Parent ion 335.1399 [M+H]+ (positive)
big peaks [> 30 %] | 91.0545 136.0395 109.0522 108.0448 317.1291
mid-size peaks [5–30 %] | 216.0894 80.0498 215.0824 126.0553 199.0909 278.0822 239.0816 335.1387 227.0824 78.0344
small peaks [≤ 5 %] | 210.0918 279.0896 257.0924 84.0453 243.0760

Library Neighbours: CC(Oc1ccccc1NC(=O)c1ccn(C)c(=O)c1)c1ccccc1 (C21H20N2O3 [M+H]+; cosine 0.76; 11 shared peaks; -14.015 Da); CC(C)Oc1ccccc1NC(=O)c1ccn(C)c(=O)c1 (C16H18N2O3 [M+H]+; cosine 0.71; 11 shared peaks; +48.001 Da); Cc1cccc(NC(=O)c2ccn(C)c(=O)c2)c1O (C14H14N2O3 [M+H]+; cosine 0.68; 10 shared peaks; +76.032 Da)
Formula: C20H18N2O3
Diagnostic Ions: 91.0545 = benzyl/tropylium
Rdbe: 13
Smiles: Cn1ccc(C(=O)Nc2cc(Cc3ccccc3)ccc2O)cc1=O
Instrument: Bruker timsTOF Pro 2
Collision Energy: 40 eV
Ccs: 175.5
